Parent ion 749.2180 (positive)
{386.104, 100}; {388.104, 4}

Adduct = [2M+Na]+
Formula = C18H21NO5S
Instrument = Bruker timsTOF Pro 2
Collision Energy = 40 eV
Ccs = 261.4
